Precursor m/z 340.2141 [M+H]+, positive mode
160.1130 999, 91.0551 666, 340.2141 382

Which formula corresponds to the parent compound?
C19H25N5O
Functional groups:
amide, tertiary amine, benzene ring, pyrrolidine
Resolved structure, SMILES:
CN(Cc1nnc2n1CCC2)C(=O)C1CCCN1Cc1ccccc1
Compound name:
1-benzyl-N-methyl-N-({5H,6H,7H-pyrrolo[2,1-c][1,2,4]triazol-3-yl}methyl)pyrrolidine-2-carboxamide
Instrument:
Bruker timsTOF Pro 2
CE:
20/40/60 eV combined
CCS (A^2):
180.1
